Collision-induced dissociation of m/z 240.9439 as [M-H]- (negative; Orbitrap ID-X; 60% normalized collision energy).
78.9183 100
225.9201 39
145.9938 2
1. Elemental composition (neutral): C8H7BrN2S
2. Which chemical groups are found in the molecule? thioether, benzene ring, imidazole, aryl bromide
3. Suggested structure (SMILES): CSc1nc2ccc(Br)cc2[nH]1
